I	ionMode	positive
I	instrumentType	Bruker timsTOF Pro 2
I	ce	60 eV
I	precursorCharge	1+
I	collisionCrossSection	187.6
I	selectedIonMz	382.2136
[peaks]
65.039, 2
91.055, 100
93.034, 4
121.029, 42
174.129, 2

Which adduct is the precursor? [M+H]+. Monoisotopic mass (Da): 381.2052. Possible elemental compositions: C22H27N3O3 (+2.8 ppm), C18H33ClFNO4 (-5.0 ppm), C19H28F5NO (-7.3 ppm), C27H27NO (-7.7 ppm); 49 CHNOPSFCl formulas within 10 ppm. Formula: C22H27N3O3. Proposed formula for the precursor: C22H28N3O3+. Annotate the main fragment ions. 121.029 C7H5O2+; 93.034 C6H5O+; 91.055 C7H7+. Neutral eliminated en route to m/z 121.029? C15H23N3O. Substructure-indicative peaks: 91.055 = benzyl/tropylium. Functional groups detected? amide; tertiary amine; benzene ring; piperidine. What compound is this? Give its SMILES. CN(C(=O)c1ccccc1OCC(N)=O)C1CCN(Cc2ccccc2)CC1.
